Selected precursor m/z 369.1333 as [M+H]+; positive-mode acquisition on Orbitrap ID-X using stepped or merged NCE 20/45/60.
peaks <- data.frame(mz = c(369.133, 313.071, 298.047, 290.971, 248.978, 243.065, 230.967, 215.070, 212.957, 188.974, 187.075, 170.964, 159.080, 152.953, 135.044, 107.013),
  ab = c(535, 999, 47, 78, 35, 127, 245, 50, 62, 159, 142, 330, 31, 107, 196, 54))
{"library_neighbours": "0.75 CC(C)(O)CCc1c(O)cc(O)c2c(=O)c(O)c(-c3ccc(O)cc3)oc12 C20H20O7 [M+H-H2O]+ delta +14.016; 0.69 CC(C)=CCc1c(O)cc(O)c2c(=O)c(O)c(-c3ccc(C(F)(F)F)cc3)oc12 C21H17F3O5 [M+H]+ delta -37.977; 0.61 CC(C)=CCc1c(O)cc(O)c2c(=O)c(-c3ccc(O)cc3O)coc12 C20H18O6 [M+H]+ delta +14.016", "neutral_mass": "368.1260", "candidate_formulas": "C21H20O6 (+0.1 ppm), C14H17F5N4O2 (-3.1 ppm), C15H21F4N2O2P (-4.5 ppm), C12H25ClF3N2O3P (+4.6 ppm); 57 CHNOPSFCl formulas within 5 ppm", "formula": "C21H20O6", "class": "Flavonoids / Flavones", "np_class": "Shikimates and Phenylpropanoids / Flavonoids", "groups": "phenol; methoxy; benzene ring", "smiles": "COc1ccc(-c2oc3c4c(cc(O)c3c(=O)c2O)OC(C)(C)CC4)cc1", "name": "Anhydroicaritin", "reported_from": "Epimedium brevicornu"}
